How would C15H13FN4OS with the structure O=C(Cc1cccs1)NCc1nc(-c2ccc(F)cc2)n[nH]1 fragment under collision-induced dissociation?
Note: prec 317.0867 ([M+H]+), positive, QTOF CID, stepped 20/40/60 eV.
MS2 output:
97.011 479 C5H5S+
122.040 798
125.004 82
125.008 55
142.033 23 C6H8NOS+
176.062 999 C9H7FN3+
193.088 835 C9H10FN4+
194.095 37
299.075 125 C15H12FN4S+
317.087 578 C15H14FN4OS+
